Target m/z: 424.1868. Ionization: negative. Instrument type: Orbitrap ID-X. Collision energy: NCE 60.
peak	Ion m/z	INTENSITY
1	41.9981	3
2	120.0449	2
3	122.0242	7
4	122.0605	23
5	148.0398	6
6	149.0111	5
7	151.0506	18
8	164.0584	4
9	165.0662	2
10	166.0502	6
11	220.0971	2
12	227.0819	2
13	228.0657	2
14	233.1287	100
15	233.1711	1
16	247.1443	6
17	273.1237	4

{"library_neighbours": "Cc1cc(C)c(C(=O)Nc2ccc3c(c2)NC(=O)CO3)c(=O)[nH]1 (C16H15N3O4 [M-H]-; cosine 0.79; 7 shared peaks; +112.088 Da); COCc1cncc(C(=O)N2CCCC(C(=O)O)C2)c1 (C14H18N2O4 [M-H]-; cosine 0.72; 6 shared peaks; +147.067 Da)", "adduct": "[M-H]-", "formula": "C23H27N3O5", "fragments": "233.1287 C13H17N2O2-; 151.0506 C7H7N2O2-; 148.0398 C8H6NO2-; 122.0605 C7H8NO-; 122.0242 C6H4NO2-", "groups": "amide, benzene ring, pyrimidine", "smiles": "O=C(Cn1c2c(c(=O)n(C3CCCCC3)c1=O)CCC2)Nc1ccc2c(c1)OCCO2"}
